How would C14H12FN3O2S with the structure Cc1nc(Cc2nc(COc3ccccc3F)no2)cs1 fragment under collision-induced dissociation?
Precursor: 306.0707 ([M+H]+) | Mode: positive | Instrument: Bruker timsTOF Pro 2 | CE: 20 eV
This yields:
HIGH [> 30 %] at m/z 112.0223, 140.0169, 167.0623 [C8H8FN2O+].
MID [5–30 %] at m/z 120.0449, 125.0405 [C7H6FO+], 139.0332, 148.0404, 150.0357, 258.0704, 306.0712 [C14H13FN3O2S+].
LOW [≤ 5 %] at m/z 97.0452 [C6H6F+], 137.0517, 147.0559, 243.0591, 261.0501, 286.0648 [C14H12N3O2S+].
